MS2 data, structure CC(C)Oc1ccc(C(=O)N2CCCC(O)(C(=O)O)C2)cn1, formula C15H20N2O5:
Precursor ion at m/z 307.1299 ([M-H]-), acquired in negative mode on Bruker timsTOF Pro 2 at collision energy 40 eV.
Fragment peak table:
<mz_values>76.020 93.023 94.031 107.039 121.016 134.025 136.077 144.067 174.022 175.016 179.083 200.061 201.066 218.069 219.078 221.093 243.113 261.126 263.138 265.088</mz_values>
<intensity_values>19 54 58 6 17 51 100 25 4 4 24 5 18 24 23 7 9 13 12 6</intensity_values>
<assignment>"C5H2N-" "C5H3NO-" "C5H4NO-" "C6H5NO-" "" "C7H4NO2-" "C8H10NO-" "C6H10NO3-" "" "C8H3N2O3-" "C9H11N2O2-" "C11H8N2O2-" "C11H9N2O2-" "C11H10N2O3-" "C11H11N2O3-" "C11H13N2O3-" "C14H15N2O2-" "C14H17N2O3-" "" ""</assignment>
Ion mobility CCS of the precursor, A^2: 180.1
